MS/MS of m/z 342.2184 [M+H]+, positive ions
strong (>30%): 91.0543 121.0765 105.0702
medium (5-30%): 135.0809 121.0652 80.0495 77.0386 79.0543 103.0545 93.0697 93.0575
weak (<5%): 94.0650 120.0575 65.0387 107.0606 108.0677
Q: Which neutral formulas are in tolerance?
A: C13H27N9S (+0.3 ppm), C20H27N3O2 (+2.3 ppm), C15H28ClN7 (+4.8 ppm), C13H24FN9O (+6.9 ppm), C10H31N9S2 (-9.6 ppm); 29 CHNOPSFCl formulas within 10 ppm
Q: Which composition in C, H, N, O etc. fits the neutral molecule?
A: C20H27N3O2
Q: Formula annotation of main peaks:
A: 121.0765 C7H9N2+; 121.0652 C8H9O+; 105.0702 C8H9+; 103.0545 C8H7+; 91.0543 C7H7+; 80.0495 C5H6N+; 79.0543 C6H7+; 77.0386 C6H5+
Q: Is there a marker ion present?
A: 91.0543 = benzyl/tropylium, 77.0386 = phenyl
Q: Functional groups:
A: methoxy, urea, benzene ring, pyridine
Q: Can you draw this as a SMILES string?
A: COc1ccccc1C(NC(=O)N(C)Cc1ccncc1)C(C)(C)C
Q: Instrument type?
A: Bruker timsTOF Pro 2
Q: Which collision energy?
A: 60 eV
Q: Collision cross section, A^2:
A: 188.5
